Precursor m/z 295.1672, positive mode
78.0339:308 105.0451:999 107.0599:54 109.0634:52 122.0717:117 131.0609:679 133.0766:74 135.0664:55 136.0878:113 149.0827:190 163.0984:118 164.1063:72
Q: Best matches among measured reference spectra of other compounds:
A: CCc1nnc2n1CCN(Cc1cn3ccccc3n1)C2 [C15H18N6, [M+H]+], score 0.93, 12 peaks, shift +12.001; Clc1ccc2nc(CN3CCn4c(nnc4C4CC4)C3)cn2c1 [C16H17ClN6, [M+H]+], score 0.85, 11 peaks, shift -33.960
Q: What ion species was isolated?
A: [M+H]+
Q: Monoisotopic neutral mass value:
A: 294.1593
Q: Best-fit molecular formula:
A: C16H18N6
Q: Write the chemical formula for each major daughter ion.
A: 164.1063 C8H12N4+, 163.0984 C8H11N4+, 149.0827 C7H9N4+, 136.0878 C7H10N3+, 133.0766 C8H9N2+, 131.0609 C8H7N2+, 122.0717 C6H8N3+, 105.0451 C6H5N2+
Q: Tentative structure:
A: c1ccn2cc(CN3CCn4c(nnc4C4CC4)C3)nc2c1
Q: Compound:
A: 3-cyclopropyl-7-({imidazo[1,2-a]pyridin-2-yl}methyl)-5H,6H,7H,8H-[1,2,4]triazolo[4,3-a]pyrazine
Q: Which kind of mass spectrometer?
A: Bruker timsTOF Pro 2
Q: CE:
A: 60 eV
Q: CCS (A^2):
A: 163.2
